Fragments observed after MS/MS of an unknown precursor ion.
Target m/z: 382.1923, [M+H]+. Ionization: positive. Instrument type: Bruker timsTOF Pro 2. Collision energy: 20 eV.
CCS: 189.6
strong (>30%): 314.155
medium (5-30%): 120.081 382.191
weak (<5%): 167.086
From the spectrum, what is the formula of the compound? C25H23N3O. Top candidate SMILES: O=C(NCc1ccc(Cn2cccn2)cc1)C(c1ccccc1)c1ccccc1.
